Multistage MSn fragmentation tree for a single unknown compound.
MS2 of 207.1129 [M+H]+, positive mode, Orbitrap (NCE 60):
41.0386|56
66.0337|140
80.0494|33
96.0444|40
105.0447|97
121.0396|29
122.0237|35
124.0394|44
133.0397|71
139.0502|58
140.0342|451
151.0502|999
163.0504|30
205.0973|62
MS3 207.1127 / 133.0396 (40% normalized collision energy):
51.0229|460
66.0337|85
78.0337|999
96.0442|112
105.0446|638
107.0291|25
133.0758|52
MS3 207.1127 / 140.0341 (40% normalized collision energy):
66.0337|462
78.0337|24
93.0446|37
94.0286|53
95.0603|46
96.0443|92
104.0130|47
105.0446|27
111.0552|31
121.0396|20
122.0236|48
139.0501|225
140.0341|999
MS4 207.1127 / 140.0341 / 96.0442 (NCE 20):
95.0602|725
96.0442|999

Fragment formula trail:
C11H15N2O2+, minus C4H10O gives C7H5N2O+
FORMULA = C11H14N2O2
SMILES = CC1CCN(c2cc(C(=O)O)ccn2)C1
